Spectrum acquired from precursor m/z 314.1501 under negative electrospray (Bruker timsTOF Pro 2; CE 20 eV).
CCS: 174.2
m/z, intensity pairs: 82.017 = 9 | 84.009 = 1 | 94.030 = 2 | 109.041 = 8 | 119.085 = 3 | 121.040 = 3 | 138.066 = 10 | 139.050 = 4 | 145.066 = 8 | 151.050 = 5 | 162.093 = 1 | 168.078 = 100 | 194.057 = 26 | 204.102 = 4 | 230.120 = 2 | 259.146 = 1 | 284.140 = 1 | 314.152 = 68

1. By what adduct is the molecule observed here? [M-H]-
2. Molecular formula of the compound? C17H21N3O3
3. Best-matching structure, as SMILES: Cc1ccc(C)c(CC(=O)NC2COCC2Oc2cn[nH]c2)c1
